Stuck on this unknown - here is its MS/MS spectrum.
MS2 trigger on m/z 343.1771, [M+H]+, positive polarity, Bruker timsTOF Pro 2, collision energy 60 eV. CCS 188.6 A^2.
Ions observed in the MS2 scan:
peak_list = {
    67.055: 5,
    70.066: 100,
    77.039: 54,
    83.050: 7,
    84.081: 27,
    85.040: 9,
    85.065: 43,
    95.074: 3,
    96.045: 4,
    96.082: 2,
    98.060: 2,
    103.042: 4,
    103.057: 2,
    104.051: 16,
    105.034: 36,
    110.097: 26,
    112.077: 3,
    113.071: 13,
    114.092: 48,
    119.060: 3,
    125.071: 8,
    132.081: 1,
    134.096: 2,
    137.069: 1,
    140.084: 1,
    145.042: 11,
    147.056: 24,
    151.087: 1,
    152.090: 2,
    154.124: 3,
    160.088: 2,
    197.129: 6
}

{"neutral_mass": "342.1692", "fragments": "114.092 C6H12NO+, 85.065 C5H9O+, 84.081 C5H10N+, 77.039 C6H5+, 70.066 C4H8N+", "formula": "C18H22N4O3", "rdbe": "10", "smiles": "c1(-c2ccccc2)nnc(C(=O)NCC2CCN2C2CCOCC2)o1"}
